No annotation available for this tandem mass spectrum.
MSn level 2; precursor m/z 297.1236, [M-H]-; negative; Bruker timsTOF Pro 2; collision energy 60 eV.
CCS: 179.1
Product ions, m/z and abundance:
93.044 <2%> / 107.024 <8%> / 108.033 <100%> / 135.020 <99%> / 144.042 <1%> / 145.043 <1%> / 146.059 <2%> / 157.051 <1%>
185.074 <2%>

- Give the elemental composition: C17H18N2O3
- Connectivity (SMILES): O=C(Nc1ccc(Oc2ccccc2)nc1)C1CCCOC1
